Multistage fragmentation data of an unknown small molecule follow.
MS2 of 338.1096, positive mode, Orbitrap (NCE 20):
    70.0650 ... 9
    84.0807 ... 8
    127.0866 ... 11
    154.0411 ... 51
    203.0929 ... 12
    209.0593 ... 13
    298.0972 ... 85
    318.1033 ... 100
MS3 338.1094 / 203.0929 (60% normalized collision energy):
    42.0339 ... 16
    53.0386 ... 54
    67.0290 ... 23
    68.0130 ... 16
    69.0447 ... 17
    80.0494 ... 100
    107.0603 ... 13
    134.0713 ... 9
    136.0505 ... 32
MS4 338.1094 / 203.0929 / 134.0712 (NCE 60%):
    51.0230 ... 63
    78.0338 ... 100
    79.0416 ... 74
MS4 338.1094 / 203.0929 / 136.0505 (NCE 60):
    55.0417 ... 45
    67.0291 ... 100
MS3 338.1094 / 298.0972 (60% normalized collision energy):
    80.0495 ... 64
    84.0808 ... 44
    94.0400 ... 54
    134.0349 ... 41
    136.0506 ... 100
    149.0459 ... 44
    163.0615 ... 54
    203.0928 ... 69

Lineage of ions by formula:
C11H18F2N5O3S+, minus CH7F2NO2S gives C10H11N4O+, minus C4H5N gives C6H6N3O+
C11H18F2N5O3S+, minus F2H2 gives C11H16N5O3S+
Q: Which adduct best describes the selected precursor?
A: [M+H]+
Q: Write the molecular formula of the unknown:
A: C11H17F2N5O3S
Q: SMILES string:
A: CNS(=O)(=O)C1CCN(C(=O)Nc2cnn(C)c2C(F)F)C1
Q: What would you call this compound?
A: N-[5-(difluoromethyl)-1-methyl-1H-pyrazol-4-yl]-3-(methylsulfamoyl)pyrrolidine-1-carboxamide
